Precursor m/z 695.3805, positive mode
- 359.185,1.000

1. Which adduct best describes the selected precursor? [2M+Na]+
2. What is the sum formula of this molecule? C20H24N4O
3. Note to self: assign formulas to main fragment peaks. 359.185 C20H24N4NaO+
4. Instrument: Bruker timsTOF Pro 2
5. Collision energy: stepped 20/40/60 eV
6. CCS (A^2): 268.1
